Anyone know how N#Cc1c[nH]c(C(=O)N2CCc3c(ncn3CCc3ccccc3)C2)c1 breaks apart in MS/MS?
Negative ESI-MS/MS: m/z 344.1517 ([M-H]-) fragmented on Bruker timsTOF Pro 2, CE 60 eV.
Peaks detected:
intense at m/z 91.031 [C5H3N2-] 90.023 [C5H2N2-].
moderate at m/z 120.057 [C6H6N3-] 118.017 146.036 [C7H4N3O-] 116.025 [C6H2N3-] 134.035 [C6H4N3O-] 89.014 [C5HN2-].
faint at m/z 122.071 [C6H8N3-] 93.048 252.088 [C13H10N5O-] 105.034.
